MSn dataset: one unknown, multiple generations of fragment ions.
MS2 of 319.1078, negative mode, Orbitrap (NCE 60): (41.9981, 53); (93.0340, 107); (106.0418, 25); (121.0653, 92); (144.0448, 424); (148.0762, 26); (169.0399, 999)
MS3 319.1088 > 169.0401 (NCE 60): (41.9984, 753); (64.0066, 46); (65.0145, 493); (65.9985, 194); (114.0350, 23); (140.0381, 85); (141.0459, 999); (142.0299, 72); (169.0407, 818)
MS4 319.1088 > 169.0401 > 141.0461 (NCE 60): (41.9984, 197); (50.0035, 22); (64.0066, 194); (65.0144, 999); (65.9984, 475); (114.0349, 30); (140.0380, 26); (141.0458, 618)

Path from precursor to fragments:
C19H15N2O3- -(C9H10O2)-> C10H5N2O- -(CO)-> C9H5N2-
Which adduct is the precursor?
[M-H]-
So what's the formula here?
C19H16N2O3
Please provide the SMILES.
CC1Oc2ccccc2C1NC(=O)c1c[nH]c(=O)c2ccccc12
